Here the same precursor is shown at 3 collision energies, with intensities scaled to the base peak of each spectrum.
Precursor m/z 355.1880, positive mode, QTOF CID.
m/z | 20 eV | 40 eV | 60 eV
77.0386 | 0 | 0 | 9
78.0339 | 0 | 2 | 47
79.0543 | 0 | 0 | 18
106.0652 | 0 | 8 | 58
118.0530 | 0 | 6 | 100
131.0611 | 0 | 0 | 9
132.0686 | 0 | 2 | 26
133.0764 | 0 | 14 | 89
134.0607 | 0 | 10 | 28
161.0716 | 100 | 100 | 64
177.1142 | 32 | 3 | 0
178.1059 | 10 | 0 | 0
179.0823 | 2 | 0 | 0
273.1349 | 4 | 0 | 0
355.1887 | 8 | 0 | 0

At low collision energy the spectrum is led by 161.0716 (C9H9N2O+); at high energy, 118.0530 (C7H6N2+) takes over.
Which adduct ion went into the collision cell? [M+H]+. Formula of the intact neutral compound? C18H22N6O2. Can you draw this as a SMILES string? Cn1cc(C2NC(=O)CCC2NC(=O)c2ccc(NC3CC3)nc2)cn1.
